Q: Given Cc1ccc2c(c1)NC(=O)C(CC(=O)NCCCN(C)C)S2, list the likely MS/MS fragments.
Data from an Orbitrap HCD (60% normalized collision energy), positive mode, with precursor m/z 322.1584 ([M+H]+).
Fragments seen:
# mz,int (%),label
86.0962,7,C5H12N+
110.0233,41,C5H4NO2+
138.0548,73,C7H8NO2+
150.0369,22,C8H8NS+
178.0321,100,C9H8NOS+
202.0321,29,C11H8NOS+
220.0436,12,C11H10NO2S+
